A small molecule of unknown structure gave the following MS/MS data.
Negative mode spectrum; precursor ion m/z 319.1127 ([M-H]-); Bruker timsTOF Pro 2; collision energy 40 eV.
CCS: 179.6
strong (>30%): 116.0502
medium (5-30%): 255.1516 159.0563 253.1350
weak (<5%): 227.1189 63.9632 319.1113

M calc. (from [M-H]-): 319.1127 + 1.0073 = 320.1200 Da
55 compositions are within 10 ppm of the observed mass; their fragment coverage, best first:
C16H20N2O3S +1.6 ppm, 100%
C10H21N6O2PS +4.8 ppm, 100%
C9H17FN8O2S +6.4 ppm, 100%
Tied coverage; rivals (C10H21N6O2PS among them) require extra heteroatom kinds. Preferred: C16H20N2O3S, +1.6 ppm, RDBE 8.
Main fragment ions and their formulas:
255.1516 C16H19N2O-, loss of sulfur dioxide (O2S)
253.1350 C16H17N2O-, loss of H2O2S
227.1189 C14H15N2O-, loss of C2H4O2S
159.0563 C9H7N2O-, loss of C7H12O2S
116.0502 C8H6N-, loss of C8H13NO3S
Explained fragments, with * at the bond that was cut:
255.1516 *CCC(CC*)CCNC(=O)c1cc2ccccc2[nH]1
253.1350 *CCC(CC*)CCNC(=O)c1cc2ccccc2[nH]1
159.0563 *NC(=O)c1cc2ccccc2[nH]1
116.0502 *c1cc2ccccc2[nH]1
Pretty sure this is N-[2-(1,1-dioxo-1lambda6-thian-4-yl)ethyl]-1H-indole-2-carboxamide, C16H20N2O3S, SMILES O=C(NCCC1CCS(=O)(=O)CC1)c1cc2ccccc2[nH]1.
